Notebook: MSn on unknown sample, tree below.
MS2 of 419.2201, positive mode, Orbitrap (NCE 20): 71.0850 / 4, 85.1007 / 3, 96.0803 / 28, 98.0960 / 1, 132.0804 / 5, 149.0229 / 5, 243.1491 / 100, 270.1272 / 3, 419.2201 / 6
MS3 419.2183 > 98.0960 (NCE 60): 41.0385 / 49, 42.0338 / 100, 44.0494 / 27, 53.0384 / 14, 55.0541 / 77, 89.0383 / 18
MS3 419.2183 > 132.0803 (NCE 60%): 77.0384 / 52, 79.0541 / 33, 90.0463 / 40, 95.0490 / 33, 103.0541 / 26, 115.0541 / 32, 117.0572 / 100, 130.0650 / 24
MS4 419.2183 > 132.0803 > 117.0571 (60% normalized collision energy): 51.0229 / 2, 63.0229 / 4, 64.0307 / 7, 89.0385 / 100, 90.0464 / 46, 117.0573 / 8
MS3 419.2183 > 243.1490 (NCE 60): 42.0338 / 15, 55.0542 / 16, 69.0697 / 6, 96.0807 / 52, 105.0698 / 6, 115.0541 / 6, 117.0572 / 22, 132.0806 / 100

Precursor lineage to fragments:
C23H27N6O2+ -(C17H15N5O2)-> C6H12N+
C23H27N6O2+ -(C14H17N5O2)-> C9H10N+ -(CH3)-> C8H7N+
C23H27N6O2+ -(C8H8N4O)-> C15H19N2O+
{"adduct": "[M+H]+", "formula": "C23H26N6O2", "smiles": "Cn1cc(-c2cnc(OC3CCN(CC(=O)N4CCc5ccccc54)CC3)nc2)cn1"}
